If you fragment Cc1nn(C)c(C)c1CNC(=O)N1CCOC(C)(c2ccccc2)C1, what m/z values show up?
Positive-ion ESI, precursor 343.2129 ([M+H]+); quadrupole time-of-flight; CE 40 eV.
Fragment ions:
123.0920 100
166.0980 89
111.0923 30
135.0808 4
109.0766 3
